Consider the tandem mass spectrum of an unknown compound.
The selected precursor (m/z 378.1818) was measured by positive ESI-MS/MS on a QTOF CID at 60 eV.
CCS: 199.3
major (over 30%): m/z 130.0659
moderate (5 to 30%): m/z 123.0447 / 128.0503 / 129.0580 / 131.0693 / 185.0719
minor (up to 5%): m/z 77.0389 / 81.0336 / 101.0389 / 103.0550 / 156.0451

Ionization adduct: [M+H]+. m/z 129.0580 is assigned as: C9H7N+. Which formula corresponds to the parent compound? C22H23N3O3. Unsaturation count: 13. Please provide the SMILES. Cc1cc(C(=O)NC2CCN(C(=O)c3ccnc4ccccc34)CC2)c(C)o1.
